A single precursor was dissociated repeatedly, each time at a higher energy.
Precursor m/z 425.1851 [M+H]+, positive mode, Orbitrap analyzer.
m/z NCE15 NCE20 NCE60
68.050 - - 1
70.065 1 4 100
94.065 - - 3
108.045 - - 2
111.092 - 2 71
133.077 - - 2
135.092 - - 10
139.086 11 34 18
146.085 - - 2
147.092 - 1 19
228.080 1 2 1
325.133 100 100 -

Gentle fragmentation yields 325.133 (C14H21N4O3S+) as the main ion, while stronger fragmentation makes 70.065 (C4H8N+) the main ion.
- Assign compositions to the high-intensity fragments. 325.133 C14H21N4O3S+; 147.092 C9H11N2+; 139.086 C7H11N2O+; 111.092 C6H11N2+; 70.065 C4H8N+
- Composition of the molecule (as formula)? C19H28N4O5S
- What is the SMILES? CN1c2ccccc2N(CCNC(=O)C2CCCN2C(=O)OC(C)(C)C)S1(=O)=O
